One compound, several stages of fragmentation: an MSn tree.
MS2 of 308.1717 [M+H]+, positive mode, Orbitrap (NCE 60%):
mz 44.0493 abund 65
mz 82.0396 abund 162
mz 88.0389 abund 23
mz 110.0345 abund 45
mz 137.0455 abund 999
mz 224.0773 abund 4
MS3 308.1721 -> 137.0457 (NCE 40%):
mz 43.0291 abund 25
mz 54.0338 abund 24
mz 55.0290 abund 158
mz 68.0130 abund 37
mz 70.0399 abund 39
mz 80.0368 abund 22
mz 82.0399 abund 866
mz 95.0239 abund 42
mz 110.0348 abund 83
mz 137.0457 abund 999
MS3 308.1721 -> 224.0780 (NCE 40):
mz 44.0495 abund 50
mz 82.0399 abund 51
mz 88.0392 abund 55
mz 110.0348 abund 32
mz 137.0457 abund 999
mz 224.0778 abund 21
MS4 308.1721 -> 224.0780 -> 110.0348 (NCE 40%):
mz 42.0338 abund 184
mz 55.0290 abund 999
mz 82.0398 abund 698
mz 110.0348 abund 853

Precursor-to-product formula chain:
C14H22N5O3+ -(C9H17NO2)-> C5H5N4O+
C14H22N5O3+ -(C6H12)-> C8H10N5O3+
- Formula: C14H21N5O3
- Any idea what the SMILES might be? CC(C)CC(C)OC(=O)NC(C)c1nnc2c(=O)[nH]ccn12
